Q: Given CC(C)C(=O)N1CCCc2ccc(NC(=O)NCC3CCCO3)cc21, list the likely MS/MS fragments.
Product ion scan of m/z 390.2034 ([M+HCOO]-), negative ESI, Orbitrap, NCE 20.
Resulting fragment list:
44.9977=48.1%; 217.1338=32.2%; 344.1971=100.0%
